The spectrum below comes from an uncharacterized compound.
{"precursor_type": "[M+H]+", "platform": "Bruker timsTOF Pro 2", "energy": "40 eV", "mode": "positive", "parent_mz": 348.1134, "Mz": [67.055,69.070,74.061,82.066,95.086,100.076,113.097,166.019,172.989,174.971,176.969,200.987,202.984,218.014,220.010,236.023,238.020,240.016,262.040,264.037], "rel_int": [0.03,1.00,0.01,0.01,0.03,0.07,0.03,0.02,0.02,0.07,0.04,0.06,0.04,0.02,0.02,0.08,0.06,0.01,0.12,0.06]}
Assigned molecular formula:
C16H23Cl2NO3
Candidate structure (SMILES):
C(NC1CC(C)OC(C)C1)C(O)COc1cccc(Cl)c1Cl
Common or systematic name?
1-(2,3-dichlorophenoxy)-3-[(2,6-dimethyloxan-4-yl)amino]propan-2-ol
